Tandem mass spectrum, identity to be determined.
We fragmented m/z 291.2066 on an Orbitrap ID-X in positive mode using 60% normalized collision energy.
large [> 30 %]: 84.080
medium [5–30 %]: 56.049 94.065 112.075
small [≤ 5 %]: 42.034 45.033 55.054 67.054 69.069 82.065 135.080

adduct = [M+H]+
neutral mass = 290.1994
fragments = 112.075 C6H10NO+; 94.065 C6H8N+; 84.080 C5H10N+; 56.049 C3H6N+; 55.054 C4H7+
formula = C17H26N2O2
smiles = CCC(C)C(O)C(=O)N1CCCC(Nc2ccccc2)C1
